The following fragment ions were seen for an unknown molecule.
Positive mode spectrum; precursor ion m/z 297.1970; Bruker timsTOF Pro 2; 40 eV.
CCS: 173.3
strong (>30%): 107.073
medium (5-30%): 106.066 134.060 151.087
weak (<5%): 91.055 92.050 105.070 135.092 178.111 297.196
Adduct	[M+H]+
Formula	C19H24N2O
Name	N-(3-methyl-3-phenylbutan-2-yl)-2-(6-methylpyridin-3-yl)acetamide
Smiles	Cc1ccc(CC(=O)NC(C)C(C)(C)c2ccccc2)cn1
